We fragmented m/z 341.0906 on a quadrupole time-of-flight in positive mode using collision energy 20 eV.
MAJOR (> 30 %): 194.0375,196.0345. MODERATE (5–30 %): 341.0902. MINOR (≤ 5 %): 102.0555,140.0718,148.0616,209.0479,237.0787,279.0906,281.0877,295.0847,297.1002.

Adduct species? [M+H]+. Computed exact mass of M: 340.0826. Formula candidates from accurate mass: C15H17ClN2O5 (+2.1 ppm), C13H13F5N2O3 (-3.9 ppm), C18H13FN2O4 (-7.7 ppm), C8H13F5N4O5 (+8.0 ppm), C10H15ClF2N6O3 (-8.5 ppm); 97 CHNOPSFCl formulas within 10 ppm. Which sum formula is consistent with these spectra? C15H17ClN2O5. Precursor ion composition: C15H18ClN2O5+. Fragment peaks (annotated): 295.0847 C14H16ClN2O3+, 194.0375 C10H9ClNO+. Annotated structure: COC(C)(C(=O)O)C(=O)NC1CC(=O)N(c2ccccc2Cl)C1.
